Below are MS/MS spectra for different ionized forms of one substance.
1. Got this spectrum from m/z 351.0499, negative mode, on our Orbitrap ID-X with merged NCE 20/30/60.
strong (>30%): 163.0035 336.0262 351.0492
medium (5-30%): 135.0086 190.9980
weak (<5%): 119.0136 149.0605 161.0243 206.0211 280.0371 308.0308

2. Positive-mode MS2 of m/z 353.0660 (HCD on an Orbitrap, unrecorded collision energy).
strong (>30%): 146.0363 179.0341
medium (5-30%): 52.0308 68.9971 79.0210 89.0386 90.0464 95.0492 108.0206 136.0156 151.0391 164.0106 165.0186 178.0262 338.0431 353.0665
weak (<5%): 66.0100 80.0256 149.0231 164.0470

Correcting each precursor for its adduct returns 352.0572 from 351.0499 as [M-H]-; 352.0587 from 353.0660 as [M+H]+.
{"formula": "C19H12O7", "fragments": "from the [M+H]+ precursor, 179.0341 C9H7O4+; 165.0186 C8H5O4+; 164.0106 C8H4O4+; 151.0391 C8H7O3+; 146.0363 C9H6O2+", "np_class": "Shikimates and Phenylpropanoids > Coumarins > Simple coumarins", "name": "Daphnoretin", "smiles": "COc1cc2cc(Oc3ccc4ccc(=O)oc4c3)c(=O)oc2cc1O"}
